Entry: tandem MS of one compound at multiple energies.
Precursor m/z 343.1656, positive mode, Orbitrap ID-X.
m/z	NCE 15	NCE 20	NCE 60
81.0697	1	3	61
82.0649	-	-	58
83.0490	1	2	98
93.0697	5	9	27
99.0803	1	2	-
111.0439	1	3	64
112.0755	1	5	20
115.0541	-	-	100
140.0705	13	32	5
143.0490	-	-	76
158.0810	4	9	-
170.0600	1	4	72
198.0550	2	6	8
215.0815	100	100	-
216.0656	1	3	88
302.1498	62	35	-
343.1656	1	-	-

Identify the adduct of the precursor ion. [M+H]+. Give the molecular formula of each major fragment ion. 216.0656 C12H10NO3+, 215.0815 C12H11N2O2+, 170.0600 C11H8NO+, 140.0705 C7H10NO2+, 112.0755 C6H10NO+, 111.0439 C6H7O2+, 93.0697 C7H9+, 83.0490 C5H7O+. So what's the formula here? C19H22N2O4. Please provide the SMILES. O=C(NC1(CCO)CCOCC1)c1noc2c1CCc1ccccc1-2.
